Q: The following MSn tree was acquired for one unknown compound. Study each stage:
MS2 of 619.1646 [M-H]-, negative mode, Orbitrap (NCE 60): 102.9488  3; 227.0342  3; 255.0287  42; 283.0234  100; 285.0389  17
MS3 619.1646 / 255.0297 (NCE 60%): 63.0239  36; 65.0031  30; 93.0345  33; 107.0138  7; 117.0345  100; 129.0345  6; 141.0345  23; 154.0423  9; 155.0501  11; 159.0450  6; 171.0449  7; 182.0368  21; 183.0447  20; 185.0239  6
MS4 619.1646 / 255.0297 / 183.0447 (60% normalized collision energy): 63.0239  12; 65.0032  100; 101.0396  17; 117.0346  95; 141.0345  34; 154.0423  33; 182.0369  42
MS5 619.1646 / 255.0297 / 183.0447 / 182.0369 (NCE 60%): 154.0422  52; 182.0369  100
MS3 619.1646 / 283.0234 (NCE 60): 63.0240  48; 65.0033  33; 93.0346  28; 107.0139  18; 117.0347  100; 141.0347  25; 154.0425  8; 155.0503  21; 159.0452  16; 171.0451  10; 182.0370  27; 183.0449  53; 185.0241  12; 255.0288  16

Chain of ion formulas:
C29H31O15-, minus C15H24O10 gives C14H7O5-
C29H31O15-, minus C14H24O9 gives C15H7O6-
{"formula": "C29H32O15", "smiles": "O(C(C)=O)C1C(O)C(C)OC(Oc2c(-c3ccc(O)cc3)oc3cc(OC4OC(C)C(O)C(O)C4O)cc(O)c3c2=O)C1O", "reported_from": "Psacalium megaphyllum"}
